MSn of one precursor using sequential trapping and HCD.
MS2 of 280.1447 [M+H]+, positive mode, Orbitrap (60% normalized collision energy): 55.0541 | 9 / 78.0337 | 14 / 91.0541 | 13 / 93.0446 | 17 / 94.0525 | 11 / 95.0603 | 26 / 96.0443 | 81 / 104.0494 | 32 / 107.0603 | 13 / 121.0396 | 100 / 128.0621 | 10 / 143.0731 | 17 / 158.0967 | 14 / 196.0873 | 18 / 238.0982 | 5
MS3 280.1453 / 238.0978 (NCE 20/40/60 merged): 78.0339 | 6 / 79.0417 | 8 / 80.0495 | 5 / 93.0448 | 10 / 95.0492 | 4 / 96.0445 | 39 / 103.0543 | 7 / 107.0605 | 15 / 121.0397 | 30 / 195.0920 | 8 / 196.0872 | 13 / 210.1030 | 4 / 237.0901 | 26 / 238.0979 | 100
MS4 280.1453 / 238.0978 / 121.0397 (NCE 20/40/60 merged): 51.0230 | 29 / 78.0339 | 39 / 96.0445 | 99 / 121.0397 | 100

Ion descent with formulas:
C17H18N3O+, minus C3H6 gives C14H12N3O+, minus C8H7N gives C6H5N2O+
Formula	C17H17N3O
Smiles	CCCc1c(-c2ccccc2)[nH]n(-c2ccccn2)c1=O
